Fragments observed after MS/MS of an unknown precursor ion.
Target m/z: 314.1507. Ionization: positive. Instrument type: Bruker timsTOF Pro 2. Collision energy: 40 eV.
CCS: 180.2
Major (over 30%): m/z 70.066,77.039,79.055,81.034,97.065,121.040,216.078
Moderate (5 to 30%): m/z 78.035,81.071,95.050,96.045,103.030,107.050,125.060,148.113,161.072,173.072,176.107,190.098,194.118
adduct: [M+H]+
formula: C17H19N3O3
smiles: C1CC2OC1CC2C(=O)N1CCC(Oc2ccc(C#N)cn2)C1
